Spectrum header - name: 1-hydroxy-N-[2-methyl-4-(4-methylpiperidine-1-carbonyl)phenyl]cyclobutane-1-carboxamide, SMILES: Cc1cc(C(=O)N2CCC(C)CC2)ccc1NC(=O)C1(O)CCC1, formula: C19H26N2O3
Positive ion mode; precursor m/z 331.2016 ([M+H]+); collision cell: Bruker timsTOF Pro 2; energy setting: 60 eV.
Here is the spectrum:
strong (>30%): 106.066 [C7H8N+] 134.061 [C8H8NO+]
medium (5-30%): 77.040 [C6H5+] 79.055 [C6H7+] 130.066 [C9H8N+] 158.061 [C10H8NO+]
weak (<5%): 83.086 [C6H11+] 103.055 [C8H7+] 104.050 [C7H6N+] 126.092 [C7H12NO+] 135.045 160.042 [C9H6NO2+] 186.092 [C12H12NO+] 204.066 [C11H10NO3+]
